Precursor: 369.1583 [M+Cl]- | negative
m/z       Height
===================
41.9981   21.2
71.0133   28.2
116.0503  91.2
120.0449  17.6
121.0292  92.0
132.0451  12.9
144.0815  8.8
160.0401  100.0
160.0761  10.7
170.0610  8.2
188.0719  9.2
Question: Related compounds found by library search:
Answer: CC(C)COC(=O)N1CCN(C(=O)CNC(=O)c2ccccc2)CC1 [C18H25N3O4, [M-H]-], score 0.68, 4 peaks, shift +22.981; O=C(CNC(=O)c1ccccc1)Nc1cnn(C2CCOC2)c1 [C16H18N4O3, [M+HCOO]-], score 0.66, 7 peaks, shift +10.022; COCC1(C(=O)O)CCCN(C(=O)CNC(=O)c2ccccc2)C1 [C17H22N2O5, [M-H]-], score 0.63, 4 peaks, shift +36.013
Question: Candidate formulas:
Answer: C18H26N2O4 (-1.1 ppm), C18H32ClFS (-2.5 ppm), C11H23FN8O3 (+3.5 ppm), C15H27FN2O5 (-4.5 ppm), C11H23F5N6 (-4.6 ppm); 14 CHNOPSFCl formulas within 5 ppm
Question: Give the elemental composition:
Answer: C18H26N2O4
Question: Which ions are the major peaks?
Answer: 160.0401 C9H6NO2-, 120.0449 C7H6NO-, 116.0503 C8H6N-, 71.0133 C3H3O2-, 41.9981 CNO-
Question: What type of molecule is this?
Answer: Amino acids, peptides, and analogues
Question: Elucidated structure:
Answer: CCCN(CCC)C(=O)C(CCC(=O)O)NC(=O)c1ccccc1
Question: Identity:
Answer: proglumide
Question: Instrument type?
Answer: Orbitrap ID-X
Question: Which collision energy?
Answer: NCE 60%
